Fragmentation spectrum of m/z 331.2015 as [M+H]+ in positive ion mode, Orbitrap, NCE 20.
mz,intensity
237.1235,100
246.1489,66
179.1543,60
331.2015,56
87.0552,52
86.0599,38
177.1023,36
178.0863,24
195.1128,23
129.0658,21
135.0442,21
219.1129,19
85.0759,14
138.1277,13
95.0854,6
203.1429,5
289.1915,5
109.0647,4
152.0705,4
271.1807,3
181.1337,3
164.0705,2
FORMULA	C19H26N2O3
SMILES	C1CCc2coc(C(=O)N3CCN(C(C)=O)C4(CCCCC4)C3)c21
